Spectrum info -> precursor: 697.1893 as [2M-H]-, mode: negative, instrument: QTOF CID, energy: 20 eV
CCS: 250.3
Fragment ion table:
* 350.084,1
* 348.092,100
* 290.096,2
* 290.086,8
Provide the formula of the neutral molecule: C17H19NO5S. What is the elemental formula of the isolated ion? C34H37N2O10S2-. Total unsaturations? 9. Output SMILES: c1(C)cc(C)cc(N(C)S(=O)(=O)c2ccc(OCC(=O)O)cc2)c1. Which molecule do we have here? 2-{4-[(3,5-dimethylphenyl)(methyl)sulfamoyl]phenoxy}acetic acid.
